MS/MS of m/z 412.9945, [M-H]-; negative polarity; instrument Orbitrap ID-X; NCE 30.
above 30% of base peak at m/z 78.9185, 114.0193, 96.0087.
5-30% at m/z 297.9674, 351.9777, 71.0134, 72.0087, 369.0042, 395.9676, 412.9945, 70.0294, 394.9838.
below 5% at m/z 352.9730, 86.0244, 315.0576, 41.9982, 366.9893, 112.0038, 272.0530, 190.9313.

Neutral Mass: 414.0027
Precursor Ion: C16H12BrF2N2O4-
Fragments: 351.9777 C15H9BrF2NO2-, 114.0193 C4H4NO3-, 96.0087 C4H2NO2-, 78.9185 Br-, 71.0134 C3H3O2-
Diagnostic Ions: 78.9185 = bromide
Formula: C16H13BrF2N2O4
Rdbe: 10
Groups: carboxylic acid, amide, primary amine, benzene ring, aryl fluoride, aryl bromide
Smiles: NC(CC(=O)Nc1ccc(Oc2cc(F)c(F)cc2Br)cc1)C(=O)O
